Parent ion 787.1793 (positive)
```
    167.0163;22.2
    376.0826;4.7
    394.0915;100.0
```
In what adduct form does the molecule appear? [2M+H]+. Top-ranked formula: C19H17F2NO4S. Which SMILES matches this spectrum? c12sc(C(=O)N3CC(C(=O)O)C(c4ccc(F)cc4F)C3)cc1COCC2. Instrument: Bruker timsTOF Pro 2. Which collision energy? 40 eV. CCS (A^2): 263.8.
